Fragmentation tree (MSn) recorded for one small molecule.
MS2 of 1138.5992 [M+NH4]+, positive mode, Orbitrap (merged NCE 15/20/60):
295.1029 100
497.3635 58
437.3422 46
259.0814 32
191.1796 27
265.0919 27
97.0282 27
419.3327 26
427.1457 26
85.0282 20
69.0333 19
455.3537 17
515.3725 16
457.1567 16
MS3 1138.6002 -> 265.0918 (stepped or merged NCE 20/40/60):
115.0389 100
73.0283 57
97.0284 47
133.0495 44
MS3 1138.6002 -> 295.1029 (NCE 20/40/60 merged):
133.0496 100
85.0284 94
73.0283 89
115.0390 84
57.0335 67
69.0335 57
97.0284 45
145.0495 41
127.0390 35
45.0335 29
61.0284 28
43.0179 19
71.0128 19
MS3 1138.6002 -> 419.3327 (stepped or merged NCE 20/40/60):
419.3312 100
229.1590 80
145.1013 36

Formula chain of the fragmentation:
C54H92NO24+ -(C44H75NO16)-> C10H17O8+
C54H92NO24+ -(C43H73NO15)-> C11H19O9+
1. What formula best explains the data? C54H88O24
2. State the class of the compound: Prenol lipids / Triterpenoids
3. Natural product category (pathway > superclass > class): Terpenoids; Triterpenoids; Oleanane triterpenoids
4. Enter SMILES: CC(=O)OC1CC(C)(C)CC2C13C(O)CC1(C)C4(C)CCC5C(C)(C)C(OC6OCC(OC7OC(CO)C(O)C(O)C7OC7OCC(O)C(O)C7O)C(O)C6OC6OC(CO)C(O)C(O)C6O)CCC5(C)C4CCC21OC3O
5. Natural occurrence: Anagallis arvensis
